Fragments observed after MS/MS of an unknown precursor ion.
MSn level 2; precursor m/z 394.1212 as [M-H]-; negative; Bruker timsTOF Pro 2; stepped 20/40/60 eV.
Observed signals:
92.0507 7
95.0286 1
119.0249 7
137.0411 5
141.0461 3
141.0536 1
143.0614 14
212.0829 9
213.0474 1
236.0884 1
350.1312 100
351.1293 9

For [M-H]- the neutral molecule weighs 394.1212 + 1.0073 = 395.1285.
Accurate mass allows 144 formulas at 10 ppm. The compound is C21H18FN3O4 (+0.9 ppm, 14 rings plus double bonds).
Taking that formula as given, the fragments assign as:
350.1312 C20H17FN3O2-, loss of carbon dioxide (CO2)
212.0829 C12H10N3O-, loss of C9H7FO3
143.0614 C9H7N2-, loss of C12H10FNO4
137.0411 C8H6FO-, loss of C13H11N3O3
The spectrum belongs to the C21H18FN3O4 compound O=C(O)c1cc(C(=O)N2CCOC(c3ccccc3F)C2)n(-c2ccccc2)n1.
